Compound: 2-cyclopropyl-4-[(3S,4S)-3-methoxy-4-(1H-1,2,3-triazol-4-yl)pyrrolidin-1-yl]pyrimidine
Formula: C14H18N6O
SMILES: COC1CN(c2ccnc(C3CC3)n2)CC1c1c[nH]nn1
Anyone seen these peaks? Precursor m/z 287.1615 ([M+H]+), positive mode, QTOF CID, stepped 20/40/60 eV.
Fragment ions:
- +++ >30%: 287.1620
- ++ 5-30%: 259.1555 119.0606 160.0872 148.0874 136.0873 92.0498
- + <5%: 186.1027 134.0730 133.0742 227.1296 161.0864 201.1138 188.1181 80.0492 177.0902
CCS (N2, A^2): 169.2
